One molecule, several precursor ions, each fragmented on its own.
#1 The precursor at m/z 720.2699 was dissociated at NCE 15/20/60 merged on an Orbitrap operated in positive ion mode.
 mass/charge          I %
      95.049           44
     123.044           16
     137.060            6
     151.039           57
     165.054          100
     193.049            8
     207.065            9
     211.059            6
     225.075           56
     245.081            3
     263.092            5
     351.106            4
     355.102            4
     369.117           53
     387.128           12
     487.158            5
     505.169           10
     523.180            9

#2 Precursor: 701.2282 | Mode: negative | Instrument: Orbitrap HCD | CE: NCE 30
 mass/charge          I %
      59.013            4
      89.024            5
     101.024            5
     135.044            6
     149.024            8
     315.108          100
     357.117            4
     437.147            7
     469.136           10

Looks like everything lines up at 702.2361 from 720.2699 as [M+NH4]+; 702.2355 from 701.2282 as [M-H]- neutral.
- Neutral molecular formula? C31H42O18
- Identify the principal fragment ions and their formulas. from the [M+NH4]+ precursor, 369.117 C17H21O9+; 225.075 C11H13O5+; 165.054 C9H9O3+; 151.039 C8H7O3+; 95.049 C6H7O+
- NPClassifier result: Terpenoids / Monoterpenoids / Secoiridoid monoterpenoids
- Candidate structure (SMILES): CC=C1C(OC2OC(CO)C(O)C(O)C2O)OC=C(C(=O)OC)C1CC(=O)OCC1OC(OCCc2ccc(O)c(O)c2)C(O)C(O)C1O
- Can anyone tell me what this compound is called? Neonuezhenide
